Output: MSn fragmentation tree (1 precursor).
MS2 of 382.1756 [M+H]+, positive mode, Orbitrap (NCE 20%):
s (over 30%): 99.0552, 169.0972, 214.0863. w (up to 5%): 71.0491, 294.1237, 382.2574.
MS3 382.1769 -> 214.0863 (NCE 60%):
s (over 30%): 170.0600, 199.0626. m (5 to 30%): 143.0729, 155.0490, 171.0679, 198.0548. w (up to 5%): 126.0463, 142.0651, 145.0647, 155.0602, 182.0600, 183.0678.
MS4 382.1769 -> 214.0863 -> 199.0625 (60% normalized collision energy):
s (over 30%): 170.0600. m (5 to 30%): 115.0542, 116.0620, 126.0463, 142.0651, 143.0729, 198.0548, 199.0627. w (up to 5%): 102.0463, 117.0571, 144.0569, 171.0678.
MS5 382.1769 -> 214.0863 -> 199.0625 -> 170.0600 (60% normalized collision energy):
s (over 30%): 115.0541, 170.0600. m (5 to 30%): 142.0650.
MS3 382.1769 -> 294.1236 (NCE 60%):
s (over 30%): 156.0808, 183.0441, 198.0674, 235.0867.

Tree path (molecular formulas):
C21H24N3O4+ -(C8H12N2O2)-> C13H12NO2+ -(CH3)-> C12H9NO2+ -(CHO)-> C11H8NO+
C21H24N3O4+ -(C4H8O2)-> C17H16N3O2+
formula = C21H23N3O4
smiles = COc1cc2c(cc1NC(=O)CC(C)=NNC(=O)C(C)C)oc1ccccc12
